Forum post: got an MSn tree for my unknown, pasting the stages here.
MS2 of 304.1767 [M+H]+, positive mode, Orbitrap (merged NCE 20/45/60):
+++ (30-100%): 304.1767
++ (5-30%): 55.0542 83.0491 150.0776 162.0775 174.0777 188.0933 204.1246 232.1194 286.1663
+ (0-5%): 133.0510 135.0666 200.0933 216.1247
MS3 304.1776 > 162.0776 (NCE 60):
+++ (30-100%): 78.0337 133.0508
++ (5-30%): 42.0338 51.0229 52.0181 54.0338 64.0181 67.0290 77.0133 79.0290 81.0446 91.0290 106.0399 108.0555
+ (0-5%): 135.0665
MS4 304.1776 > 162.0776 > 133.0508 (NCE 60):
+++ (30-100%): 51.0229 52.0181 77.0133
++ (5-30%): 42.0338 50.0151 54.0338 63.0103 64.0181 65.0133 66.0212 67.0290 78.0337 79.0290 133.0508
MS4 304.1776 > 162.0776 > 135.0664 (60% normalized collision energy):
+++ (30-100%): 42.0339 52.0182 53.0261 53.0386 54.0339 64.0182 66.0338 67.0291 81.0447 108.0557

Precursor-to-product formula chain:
C15H22N5O2+ -(C8H14O2)-> C7H8N5+ -(CH3N)-> C6H5N4+
C15H22N5O2+ -(C8H14O2)-> C7H8N5+ -(CHN)-> C6H7N4+
FORMULA: C15H21N5O2
SMILES: Cn1ncc2c(N3CC(C)(C)OC4(CCOC4)C3)ncnc21
